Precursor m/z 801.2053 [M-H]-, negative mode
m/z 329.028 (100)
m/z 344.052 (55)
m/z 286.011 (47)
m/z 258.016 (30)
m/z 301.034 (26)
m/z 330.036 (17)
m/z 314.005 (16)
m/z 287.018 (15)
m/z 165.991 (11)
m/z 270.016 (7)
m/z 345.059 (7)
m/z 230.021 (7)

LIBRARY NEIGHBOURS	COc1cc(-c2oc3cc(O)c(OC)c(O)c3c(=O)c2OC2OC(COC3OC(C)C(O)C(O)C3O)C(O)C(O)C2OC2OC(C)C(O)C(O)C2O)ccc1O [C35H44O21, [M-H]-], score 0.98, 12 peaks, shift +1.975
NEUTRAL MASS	802.2168
FORMULA	C34H42O22
FRAGMENTS	345.059 C17H13O8-; 344.052 C17H12O8-; 330.036 C16H10O8-; 329.028 C16H9O8-; 301.034 C15H9O7-
CLASS	Flavonoid glycosides
NP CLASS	Shikimates and Phenylpropanoids > Flavonoids > Flavonols
GROUPS	phenol, alcohol, methoxy, glycoside, benzene ring
SMILES	COc1cc(-c2oc3cc(O)c(OC)c(O)c3c(=O)c2OC2OC(COC3OC(CO)C(O)C(O)C3O)C(O)C(O)C2OC2OCC(O)(CO)C2O)ccc1O
NAME	3-O-[b-D-Apiofuranosyl-(1-2)-[b-D-glucopyranosyl-(
INSTRUMENT	Orbitrap ID-X
COLLISION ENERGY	NCE 20/45/60 merged
